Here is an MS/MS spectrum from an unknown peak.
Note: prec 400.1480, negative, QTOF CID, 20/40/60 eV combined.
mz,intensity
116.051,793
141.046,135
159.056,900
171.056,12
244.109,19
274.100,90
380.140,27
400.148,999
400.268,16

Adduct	[M-H]-
Neutral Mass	401.1551
Precursor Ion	C21H20F2N3O3-
Fragments	159.056 C9H7N2O-; 141.046 C9H5N2-; 116.051 C8H6N-
Formula	C21H21F2N3O3
Rdbe	12
Groups	amide, benzene ring, indole
Smiles	CN(Cc1ccc(OC(F)F)cc1)C(=O)CCNC(=O)c1c[nH]c2ccccc12
